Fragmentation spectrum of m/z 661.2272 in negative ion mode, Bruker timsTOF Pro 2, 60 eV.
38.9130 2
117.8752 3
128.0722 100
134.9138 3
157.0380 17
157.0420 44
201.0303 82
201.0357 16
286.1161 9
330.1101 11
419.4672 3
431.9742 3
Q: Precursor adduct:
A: [2M-H]-
Q: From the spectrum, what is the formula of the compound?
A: C16H17N3O5
Q: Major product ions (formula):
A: 201.0303 C10H5N2O3-, 157.0420 C9H5N2O-, 128.0722 C6H10NO2-
Q: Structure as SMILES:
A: CC1(C(=O)O)CCN(C(=O)Cn2c(=O)[nH]c3ccccc3c2=O)C1
